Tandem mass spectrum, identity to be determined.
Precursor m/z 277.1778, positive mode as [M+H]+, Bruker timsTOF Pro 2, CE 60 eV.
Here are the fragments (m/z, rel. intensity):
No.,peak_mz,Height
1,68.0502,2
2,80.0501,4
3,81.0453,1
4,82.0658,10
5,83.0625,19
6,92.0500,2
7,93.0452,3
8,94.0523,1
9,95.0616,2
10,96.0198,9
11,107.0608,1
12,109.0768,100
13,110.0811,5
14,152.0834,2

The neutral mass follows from [M+H]+ as 277.1778 - 1.0073 = 276.1705 Da.
Exam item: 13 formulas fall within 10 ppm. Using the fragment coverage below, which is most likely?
C10H21FN6O2 -1.7 ppm, 81%
C13H20N6O +2.4 ppm, 85%
C11H25N4O2P -3.6 ppm, 76%
C10H24N6OS -9.8 ppm, 74%
The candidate C13H20N6O wins on explained fragment intensity; error +2.4 ppm, RDBE 7.
Top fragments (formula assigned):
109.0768 C6H9N2+, loss of C7H12N4O
96.0198 C3H2N3O+, loss of C10H19N3
Suggested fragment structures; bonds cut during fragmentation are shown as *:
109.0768 *C(C)c1cn(*)nc1C
96.0198 *C(=O)c1c[nH]nn1
This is N-[1-(1-tert-butyl-3-methyl-1H-pyrazol-4-yl)ethyl]-1H-1,2,3-triazole-4-carboxamide (C13H20N6O): Cc1nn(C(C)(C)C)cc1C(C)NC(=O)c1c[nH]nn1
